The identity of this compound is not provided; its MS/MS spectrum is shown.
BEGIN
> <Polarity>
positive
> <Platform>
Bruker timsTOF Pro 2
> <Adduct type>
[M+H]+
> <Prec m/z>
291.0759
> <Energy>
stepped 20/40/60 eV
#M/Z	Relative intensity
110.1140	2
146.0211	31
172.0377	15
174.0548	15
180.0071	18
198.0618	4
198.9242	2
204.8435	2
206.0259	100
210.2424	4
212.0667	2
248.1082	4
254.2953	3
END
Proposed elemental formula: C12H13F3N2OS
Write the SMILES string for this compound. c1(C(F)(F)F)ccc(SC(C)C(=O)NC2CC2)nc1
